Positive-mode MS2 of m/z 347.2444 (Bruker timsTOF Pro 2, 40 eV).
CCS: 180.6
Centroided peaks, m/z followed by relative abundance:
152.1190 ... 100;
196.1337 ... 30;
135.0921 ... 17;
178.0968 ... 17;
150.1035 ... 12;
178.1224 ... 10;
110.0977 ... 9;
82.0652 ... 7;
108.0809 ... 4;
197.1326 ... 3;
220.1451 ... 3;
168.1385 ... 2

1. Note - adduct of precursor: [M+H]+
2. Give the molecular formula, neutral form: C19H30N4O2
3. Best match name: 4-(1H-imidazol-2-yl)-1-[(2R,3R)-2-[(piperidin-4-yl)methyl]oxolane-3-carbonyl]piperidine
4. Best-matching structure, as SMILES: O=C(C1CCOC1CC1CCNCC1)N1CCC(c2ncc[nH]2)CC1
